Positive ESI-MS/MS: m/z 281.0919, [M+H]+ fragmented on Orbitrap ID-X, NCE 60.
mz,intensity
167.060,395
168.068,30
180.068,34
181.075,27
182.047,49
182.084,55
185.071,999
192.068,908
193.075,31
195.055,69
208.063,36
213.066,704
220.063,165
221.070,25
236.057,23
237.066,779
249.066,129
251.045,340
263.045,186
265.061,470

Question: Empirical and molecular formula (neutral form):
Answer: C16H12N2O3
Question: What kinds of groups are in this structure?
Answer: methoxy; benzene ring; pyridine; indole
Question: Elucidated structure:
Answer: COc1c(OC)c2nccc3c4ccccc4n(c1=O)c23
Question: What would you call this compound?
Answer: 4,5-DIMETHOXYCANTHIN-6-ONE
Question: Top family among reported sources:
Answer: Simaroubaceae
